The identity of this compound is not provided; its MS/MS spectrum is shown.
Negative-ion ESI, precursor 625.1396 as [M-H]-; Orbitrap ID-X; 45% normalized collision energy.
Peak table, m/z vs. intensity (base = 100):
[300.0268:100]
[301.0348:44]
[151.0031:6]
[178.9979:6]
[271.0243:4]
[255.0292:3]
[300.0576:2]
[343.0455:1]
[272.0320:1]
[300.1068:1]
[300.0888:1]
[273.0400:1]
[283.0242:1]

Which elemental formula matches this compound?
C27H30O17
Annotated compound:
Quercetin 3-gentiobioside
Any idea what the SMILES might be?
O=c1c(OC2OC(COC3OC(CO)C(O)C(O)C3O)C(O)C(O)C2O)c(-c2ccc(O)c(O)c2)oc2cc(O)cc(O)c12
Found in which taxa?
Vicia faba, Vachellia tortilis, Arnica viscosa, Arnica venosa and 18 more
